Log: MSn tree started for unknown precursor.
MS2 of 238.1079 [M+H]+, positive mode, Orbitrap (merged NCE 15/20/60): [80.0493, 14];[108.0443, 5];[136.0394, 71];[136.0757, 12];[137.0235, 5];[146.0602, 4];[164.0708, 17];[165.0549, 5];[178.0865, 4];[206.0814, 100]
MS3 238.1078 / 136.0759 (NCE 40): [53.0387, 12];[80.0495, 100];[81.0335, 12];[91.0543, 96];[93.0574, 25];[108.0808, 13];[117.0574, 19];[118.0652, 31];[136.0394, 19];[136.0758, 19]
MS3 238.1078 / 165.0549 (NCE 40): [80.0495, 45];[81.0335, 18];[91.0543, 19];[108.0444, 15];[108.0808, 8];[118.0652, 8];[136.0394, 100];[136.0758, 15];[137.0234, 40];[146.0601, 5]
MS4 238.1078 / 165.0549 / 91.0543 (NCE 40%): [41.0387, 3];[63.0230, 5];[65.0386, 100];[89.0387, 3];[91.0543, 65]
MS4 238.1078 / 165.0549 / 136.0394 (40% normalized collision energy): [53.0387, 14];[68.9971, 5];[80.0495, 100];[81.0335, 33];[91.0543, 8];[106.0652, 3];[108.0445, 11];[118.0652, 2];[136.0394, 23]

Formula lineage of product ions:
C12H16NO4+, minus C4H6O3 gives C8H10NO+
C12H16NO4+, minus C3H7NO gives C9H9O3+, minus C2H2O3 gives C7H7+
What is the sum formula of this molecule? C12H15NO4. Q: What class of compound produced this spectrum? Benzoic acids and derivatives. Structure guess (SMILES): CCOc1cc(NC(C)=O)ccc1C(=O)OC. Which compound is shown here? Ethopabate.
